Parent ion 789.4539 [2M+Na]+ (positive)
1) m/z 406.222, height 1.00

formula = C21H29N5O2
instrument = Bruker timsTOF Pro 2
collision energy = 60 eV
ccs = 284.2
